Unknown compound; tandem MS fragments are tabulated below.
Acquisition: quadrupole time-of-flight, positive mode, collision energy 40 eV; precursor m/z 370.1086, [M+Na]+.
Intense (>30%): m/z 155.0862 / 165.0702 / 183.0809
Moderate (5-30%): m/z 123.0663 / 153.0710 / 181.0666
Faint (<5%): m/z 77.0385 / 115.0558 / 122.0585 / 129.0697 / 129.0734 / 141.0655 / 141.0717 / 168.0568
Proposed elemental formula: C18H21NO4S
Putative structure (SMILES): CN(C)C(=O)C(C)S(=O)(=O)Cc1ccccc1Oc1ccccc1
